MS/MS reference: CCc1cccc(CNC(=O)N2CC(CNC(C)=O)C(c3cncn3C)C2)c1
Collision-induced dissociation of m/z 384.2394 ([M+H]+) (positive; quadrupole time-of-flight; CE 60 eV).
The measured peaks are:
LARGE [>30%]: 91.0546, 119.0863, 121.0771, 135.0922
MEDIUM [5-30%]: 95.0609, 109.0767, 133.0768, 147.0919
